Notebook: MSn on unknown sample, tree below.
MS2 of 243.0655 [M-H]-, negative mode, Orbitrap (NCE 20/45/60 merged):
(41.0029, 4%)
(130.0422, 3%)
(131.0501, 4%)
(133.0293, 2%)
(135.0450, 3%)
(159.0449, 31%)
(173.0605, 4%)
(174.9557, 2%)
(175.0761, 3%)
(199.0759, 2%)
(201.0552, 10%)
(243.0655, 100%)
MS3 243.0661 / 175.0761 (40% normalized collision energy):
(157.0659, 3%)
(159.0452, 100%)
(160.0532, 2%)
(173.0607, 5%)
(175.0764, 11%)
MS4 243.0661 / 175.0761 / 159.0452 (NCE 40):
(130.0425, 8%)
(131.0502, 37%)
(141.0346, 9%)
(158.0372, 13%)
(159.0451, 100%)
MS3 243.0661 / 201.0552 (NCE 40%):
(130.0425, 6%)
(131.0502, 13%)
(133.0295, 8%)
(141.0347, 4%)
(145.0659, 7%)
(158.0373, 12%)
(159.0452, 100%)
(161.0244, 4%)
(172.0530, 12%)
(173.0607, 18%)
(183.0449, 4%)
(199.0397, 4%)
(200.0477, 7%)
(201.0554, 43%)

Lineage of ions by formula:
C14H11O4-, minus C2H2O gives C12H9O3-
- Deduce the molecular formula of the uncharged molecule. C14H12O4
- State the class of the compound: Phenylpropanoids and polyketides / Stilbenes
- Title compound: piceatannol
- Give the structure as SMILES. Oc1cc(O)cc(C=Cc2ccc(O)c(O)c2)c1
